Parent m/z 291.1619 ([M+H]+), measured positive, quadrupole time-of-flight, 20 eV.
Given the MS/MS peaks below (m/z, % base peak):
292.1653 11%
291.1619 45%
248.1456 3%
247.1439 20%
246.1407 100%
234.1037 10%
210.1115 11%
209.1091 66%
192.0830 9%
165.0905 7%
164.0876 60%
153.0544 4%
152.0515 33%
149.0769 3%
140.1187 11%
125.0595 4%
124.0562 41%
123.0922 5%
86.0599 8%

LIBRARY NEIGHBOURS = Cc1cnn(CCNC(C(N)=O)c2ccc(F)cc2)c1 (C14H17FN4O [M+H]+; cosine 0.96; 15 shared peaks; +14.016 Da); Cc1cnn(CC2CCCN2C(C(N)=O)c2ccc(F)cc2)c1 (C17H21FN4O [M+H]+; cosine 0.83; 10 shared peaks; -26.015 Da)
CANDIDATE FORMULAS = C15H19FN4O (+1.2 ppm), C14H26O4S (-1.9 ppm), C15H27FS2 (+2.8 ppm), C13H24FN2O2P (-4.5 ppm), C9H21F3N4O3 (-6.7 ppm); 17 CHNOPSFCl formulas within 10 ppm
FORMULA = C15H19FN4O
FRAGMENTS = 246.1407 C14H17FN3+; 209.1091 C11H14FN2O+; 164.0876 C10H11FN+
SMILES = Cc1cnn(CC(C)NC(C(N)=O)c2ccc(F)cc2)c1
